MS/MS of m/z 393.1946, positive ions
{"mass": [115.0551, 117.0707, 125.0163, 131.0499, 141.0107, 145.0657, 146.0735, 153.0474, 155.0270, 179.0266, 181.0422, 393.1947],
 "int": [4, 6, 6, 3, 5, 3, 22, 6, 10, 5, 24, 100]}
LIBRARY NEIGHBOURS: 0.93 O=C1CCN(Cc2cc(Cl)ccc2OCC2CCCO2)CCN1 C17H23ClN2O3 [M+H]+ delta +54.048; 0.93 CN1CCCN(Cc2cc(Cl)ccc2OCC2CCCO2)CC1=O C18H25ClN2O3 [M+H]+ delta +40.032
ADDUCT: [M+H]+
FORMULA: C21H29ClN2O3
PRECURSOR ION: C21H30ClN2O3+
FRAGMENTS: 181.0422 C10H10ClO+, 155.0270 C8H8ClO+, 153.0474 C9H10Cl+
DIAGNOSTIC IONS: 125.0163 = chlorobenzyl
GROUPS: amide, tertiary amine, benzene ring, piperidine, aryl chloride
SMILES: O=C(NC1CCN(Cc2cc(Cl)ccc2OCC2CCCO2)CC1)C1CC1
INSTRUMENT: Bruker timsTOF Pro 2
COLLISION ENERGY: stepped 20/40/60 eV
CCS: 194.7
